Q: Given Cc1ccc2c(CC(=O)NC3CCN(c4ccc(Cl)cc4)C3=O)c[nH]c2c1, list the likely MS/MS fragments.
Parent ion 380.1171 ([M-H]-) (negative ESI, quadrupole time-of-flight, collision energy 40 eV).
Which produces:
{98.0238, 5}(C4H4NO2-) {126.0117, 33}(C6H5ClN-) {130.0664, 100}(C9H8N-) {142.0665, 34}(C10H8N-) {144.0822, 87}(C10H10N-) {170.0954, 15} {170.0987, 4} {179.0372, 19}(C9H8ClN2-) {192.0224, 2}(C10H7ClNO-) {197.1072, 4} {198.0913, 13}(C13H12NO-) {213.1027, 34}(C13H13N2O-) {235.0262, 7}(C11H8ClN2O2-) {241.0935, 2} {337.1116, 6}(C20H18ClN2O-) {380.1176, 12}(C21H19ClN3O2-)
CCS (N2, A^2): 186.6
